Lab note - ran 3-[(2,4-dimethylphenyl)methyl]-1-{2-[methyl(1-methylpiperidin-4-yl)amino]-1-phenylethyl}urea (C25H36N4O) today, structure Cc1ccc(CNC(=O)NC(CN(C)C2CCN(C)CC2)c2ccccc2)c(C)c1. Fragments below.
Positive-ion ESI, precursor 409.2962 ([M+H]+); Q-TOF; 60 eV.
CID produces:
70.0652 [28][C4H8N+] 83.0730 [4][C5H9N+] 91.0546 [12][C7H7+] 96.0814 [6][C6H10N+] 98.0967 [89][C6H12N+] 103.0546 [4][C8H7+] 104.0617 [3][C8H8+] 105.0697 [3][C8H9+] 117.0700 [3][C9H9+] 119.0860 [100][C9H11+] 134.0968 [3][C9H12N+]
CCS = 204.2
